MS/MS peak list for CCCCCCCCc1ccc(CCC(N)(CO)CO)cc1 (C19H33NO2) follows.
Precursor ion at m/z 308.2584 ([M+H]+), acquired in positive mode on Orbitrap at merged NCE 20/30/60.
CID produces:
41.0386 ... 17 C3H5+; 43.0542 ... 20 C3H7+; 57.0699 ... 53 C4H9+; 71.0855 ... 46 C5H11+; 91.0541 ... 32 C7H7+; 105.0699 ... 78 C8H9+; 117.0700 ... 13 C9H9+; 128.0620 ... 13; 129.0699 ... 12 C10H9+; 131.0857 ... 17 C10H11+; 143.0857 ... 46 C11H11+; 157.1014 ... 25 C12H13+; 203.1798 ... 15 C15H23+; 243.2111 ... 18 C18H27+; 255.2112 ... 100 C19H27+; 308.2589 ... 75 C19H34NO2+
